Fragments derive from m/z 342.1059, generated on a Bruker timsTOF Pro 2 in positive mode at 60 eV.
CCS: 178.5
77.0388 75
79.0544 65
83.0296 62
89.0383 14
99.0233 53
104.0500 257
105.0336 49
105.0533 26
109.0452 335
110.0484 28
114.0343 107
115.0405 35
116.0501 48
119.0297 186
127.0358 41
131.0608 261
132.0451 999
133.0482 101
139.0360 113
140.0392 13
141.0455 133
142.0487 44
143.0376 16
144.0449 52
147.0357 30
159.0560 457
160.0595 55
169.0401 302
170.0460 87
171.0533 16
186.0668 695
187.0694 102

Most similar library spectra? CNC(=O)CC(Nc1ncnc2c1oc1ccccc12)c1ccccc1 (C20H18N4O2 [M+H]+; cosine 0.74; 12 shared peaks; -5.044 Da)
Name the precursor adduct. [M+H]+
Monoisotopic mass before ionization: 341.0976
Empirical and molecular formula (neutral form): C18H13F2N3O2
Proposed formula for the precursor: C18H14F2N3O2+
Top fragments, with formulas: 169.0401 C10H5N2O+; 139.0360 C8H5F2+; 127.0358 C7H5F2+; 119.0297 C8H4F+; 109.0452 C7H6F+; 77.0388 C6H5+
Give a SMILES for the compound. OCC(Nc1ncnc2c1oc1ccccc12)c1c(F)cccc1F
